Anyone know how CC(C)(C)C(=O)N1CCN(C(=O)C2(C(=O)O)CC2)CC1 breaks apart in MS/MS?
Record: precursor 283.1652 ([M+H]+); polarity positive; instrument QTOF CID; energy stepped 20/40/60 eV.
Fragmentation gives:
   ProductMz       Height          ion
    199.1081         0.55   C9H15N2O3+
    181.0974         1.00   C9H13N2O2+
    163.0865         0.15    C9H11N2O+
    136.0760         0.28     C8H10NO+
    113.0236         0.19      C5H5O3+
     95.0129         0.14      C5H3O2+
     87.0918         0.16     C4H11N2+
     84.0681         0.13      C4H8N2+
CCS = 163.0
